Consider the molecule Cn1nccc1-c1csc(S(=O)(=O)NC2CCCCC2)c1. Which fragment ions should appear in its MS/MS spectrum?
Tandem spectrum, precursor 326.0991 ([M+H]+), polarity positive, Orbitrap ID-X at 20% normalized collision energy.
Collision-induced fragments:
165.0481 9
244.0211 3
326.0993 100
